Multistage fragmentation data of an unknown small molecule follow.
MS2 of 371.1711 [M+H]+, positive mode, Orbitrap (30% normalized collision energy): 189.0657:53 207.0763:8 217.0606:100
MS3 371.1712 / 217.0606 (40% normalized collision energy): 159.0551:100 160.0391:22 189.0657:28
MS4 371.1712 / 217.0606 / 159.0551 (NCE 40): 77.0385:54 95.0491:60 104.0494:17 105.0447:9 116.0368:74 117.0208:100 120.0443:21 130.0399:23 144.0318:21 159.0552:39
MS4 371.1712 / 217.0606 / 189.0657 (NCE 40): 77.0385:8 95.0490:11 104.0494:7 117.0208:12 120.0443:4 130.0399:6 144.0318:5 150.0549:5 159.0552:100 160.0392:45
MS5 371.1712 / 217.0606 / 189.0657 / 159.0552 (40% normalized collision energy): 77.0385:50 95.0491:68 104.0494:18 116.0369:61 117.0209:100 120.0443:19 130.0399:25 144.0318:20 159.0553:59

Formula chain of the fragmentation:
C19H23N4O4+, minus C8H14N2O gives C11H9N2O3+, minus C2H2O2 gives C9H7N2O+
C19H23N4O4+, minus C8H14N2O gives C11H9N2O3+, minus CO gives C10H9N2O2+, minus CH2O gives C9H7N2O+
Which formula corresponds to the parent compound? C19H22N4O4. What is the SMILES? COc1ccc2c(=O)n(CC(=O)N3CCN(C(=O)C4CC4)CC3)cnc2c1.
